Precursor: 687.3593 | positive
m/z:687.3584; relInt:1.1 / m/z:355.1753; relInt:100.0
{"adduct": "[2M+Na]+", "formula": "C17H24N4O3", "instrument": "Bruker timsTOF Pro 2", "collision_energy": "20 eV", "ccs": "255.9"}
